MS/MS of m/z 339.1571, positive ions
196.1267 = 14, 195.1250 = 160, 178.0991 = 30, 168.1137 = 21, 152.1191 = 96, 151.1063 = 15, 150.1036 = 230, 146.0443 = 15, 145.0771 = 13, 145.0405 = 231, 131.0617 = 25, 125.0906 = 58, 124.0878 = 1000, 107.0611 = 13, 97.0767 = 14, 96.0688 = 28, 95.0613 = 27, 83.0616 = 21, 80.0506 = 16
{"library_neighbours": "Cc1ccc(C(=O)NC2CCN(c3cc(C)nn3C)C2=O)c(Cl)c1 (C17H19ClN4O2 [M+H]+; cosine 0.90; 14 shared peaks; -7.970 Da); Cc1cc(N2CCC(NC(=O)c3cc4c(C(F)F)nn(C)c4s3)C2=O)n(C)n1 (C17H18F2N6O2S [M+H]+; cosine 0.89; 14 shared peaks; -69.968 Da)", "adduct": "[M+H]+", "neutral_mass": "338.1491", "candidate_formulas": "C17H18N6O2 (+2.1 ppm), C15H17F3N6 (+9.3 ppm), C14H19F5N4 (-9.4 ppm); 56 CHNOPSFCl formulas within 10 ppm", "formula": "C17H18N6O2", "smiles": "Cn1nc(C)cc1N1CCC(NC(=O)c2n[nH]c3ccccc23)C1=O", "instrument": "Bruker timsTOF Pro 2", "collision_energy": "40 eV", "ccs": "184.5"}
